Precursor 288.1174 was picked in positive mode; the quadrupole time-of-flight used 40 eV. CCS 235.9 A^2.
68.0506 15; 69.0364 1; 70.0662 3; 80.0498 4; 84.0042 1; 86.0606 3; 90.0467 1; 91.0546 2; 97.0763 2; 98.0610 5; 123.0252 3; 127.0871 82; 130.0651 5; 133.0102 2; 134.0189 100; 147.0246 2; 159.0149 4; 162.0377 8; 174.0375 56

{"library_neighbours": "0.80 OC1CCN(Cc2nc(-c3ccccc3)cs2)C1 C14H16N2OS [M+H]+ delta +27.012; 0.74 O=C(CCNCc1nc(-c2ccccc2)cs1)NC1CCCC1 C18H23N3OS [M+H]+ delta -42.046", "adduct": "[M+H]+", "neutral_mass": "287.1092", "candidate_formulas": "C15H17N3OS (+3.1 ppm), C14H22ClNOS (-3.3 ppm), C10H17F4N3S (+7.6 ppm); 30 CHNOPSFCl formulas within 10 ppm", "formula": "C15H17N3OS", "fragments": "174.0375 C10H8NS+, 162.0377 C9H8NS+, 127.0871 C6H11N2O+, 98.0610 C5H8NO+, 68.0506 C4H6N+", "smiles": "CNC(=O)C1CN(Cc2nc(-c3ccccc3)cs2)C1"}
